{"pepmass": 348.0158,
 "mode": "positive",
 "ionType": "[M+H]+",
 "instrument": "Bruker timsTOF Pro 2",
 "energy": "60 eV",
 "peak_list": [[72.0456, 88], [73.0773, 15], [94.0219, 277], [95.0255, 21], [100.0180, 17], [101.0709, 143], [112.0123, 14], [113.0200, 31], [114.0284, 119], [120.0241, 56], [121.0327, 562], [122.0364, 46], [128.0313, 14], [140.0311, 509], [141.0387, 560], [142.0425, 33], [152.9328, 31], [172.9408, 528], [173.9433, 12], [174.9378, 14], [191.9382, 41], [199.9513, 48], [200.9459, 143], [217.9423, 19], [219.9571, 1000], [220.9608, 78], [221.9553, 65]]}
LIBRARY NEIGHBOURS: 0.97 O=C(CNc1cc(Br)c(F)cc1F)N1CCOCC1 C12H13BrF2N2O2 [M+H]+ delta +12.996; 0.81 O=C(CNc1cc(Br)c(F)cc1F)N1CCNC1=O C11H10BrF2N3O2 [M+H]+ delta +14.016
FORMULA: C12H12BrF2N3O2
FRAGMENTS: 219.9571 C7H5BrF2N+, 141.0387 C7H5F2N+, 121.0327 C7H4FN+
SMILES: O=C1CN(C(=O)CNc2cc(Br)c(F)cc2F)CCN1
